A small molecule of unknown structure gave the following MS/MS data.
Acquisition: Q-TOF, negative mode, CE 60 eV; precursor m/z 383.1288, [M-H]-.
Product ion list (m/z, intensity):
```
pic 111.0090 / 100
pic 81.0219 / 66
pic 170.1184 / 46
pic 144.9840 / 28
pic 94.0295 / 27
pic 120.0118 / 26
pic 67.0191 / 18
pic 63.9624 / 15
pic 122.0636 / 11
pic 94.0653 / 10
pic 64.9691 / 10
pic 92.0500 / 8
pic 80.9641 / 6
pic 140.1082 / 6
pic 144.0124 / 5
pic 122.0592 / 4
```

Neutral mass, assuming [M-H]-: 383.1288 + 1.0073 = 384.1361 Da.
Formula: C17H24N2O6S, +1.5 ppm, RDBE 7 (one of 128 candidates at 10 ppm).
Interpretation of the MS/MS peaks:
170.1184 C9H16NO2-, loss of C8H7NO4S
144.9840 C4H3NO3S-, loss of C13H20NO3
120.0118 C3H6NO2S-, loss of C14H17NO4
111.0090 C5H3O3-, loss of C12H20N2O3S
94.0653 C6H8N-, loss of C11H15NO6S
94.0295 C5H4NO-, loss of C12H19NO5S
81.0219 C4H3NO-, loss of C13H20NO5S
67.0191 C4H3O-, loss of C13H20N2O5S
63.9624 O2S-, loss of C17H23N2O4
The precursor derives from (cycloheptylcarbamoyl)methyl 5-(cyclopropylsulfamoyl)furan-2-carboxylate (C17H24N2O6S), SMILES O=C(COC(=O)c1ccc(S(=O)(=O)NC2CC2)o1)NC1CCCCCC1.
